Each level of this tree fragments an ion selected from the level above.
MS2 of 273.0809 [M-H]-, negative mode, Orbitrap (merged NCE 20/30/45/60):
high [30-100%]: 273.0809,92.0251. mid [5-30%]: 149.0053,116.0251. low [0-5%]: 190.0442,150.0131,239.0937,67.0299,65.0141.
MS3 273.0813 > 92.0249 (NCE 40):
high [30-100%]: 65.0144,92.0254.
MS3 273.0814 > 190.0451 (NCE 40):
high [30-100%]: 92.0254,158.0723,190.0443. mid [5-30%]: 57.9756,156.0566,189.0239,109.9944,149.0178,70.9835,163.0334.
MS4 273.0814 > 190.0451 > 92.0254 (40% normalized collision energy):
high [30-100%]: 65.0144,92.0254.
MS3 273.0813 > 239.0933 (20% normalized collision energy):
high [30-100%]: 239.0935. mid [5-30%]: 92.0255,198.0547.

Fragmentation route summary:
C13H13N4OS- -(H2S)-> C13H11N4O-
Formula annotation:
C13H14N4OS
Tentative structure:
C=CCN(C(=O)c1csc(-c2cnc[nH]2)n1)C1CC1
